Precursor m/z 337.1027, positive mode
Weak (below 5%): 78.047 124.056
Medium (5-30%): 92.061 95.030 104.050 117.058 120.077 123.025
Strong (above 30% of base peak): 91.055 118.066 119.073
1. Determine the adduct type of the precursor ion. [M+H]+
2. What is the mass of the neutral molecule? 336.0944
3. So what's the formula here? C16H17FN2O3S
4. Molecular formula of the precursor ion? C16H18FN2O3S+
5. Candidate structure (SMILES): CC(NC(=O)c1ccc(F)cc1)c1ccccc1NS(C)(=O)=O
6. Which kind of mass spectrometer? Bruker timsTOF Pro 2
7. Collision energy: 60 eV
8. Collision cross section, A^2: 174.6
